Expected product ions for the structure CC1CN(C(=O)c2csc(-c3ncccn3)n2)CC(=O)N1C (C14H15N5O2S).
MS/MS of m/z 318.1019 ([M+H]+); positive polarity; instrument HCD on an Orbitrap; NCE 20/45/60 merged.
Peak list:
56.9793,9
72.0806,3 C4H10N+
97.0395,12 C4H5N2O+
123.0012,4 C5H3N2S+
135.0011,3 C6H3N2S+
162.0120,20 C7H4N3S+
162.0911,4
180.0227,9 C7H6N3OS+
190.0182,33
203.0387,5 C9H7N4S+
208.0176,100 C8H6N3O2S+
247.0647,12 C11H11N4OS+
258.0809,4 C12H12N5S+
274.1124,8 C13H16N5S+
318.1019,85 C14H16N5O2S+
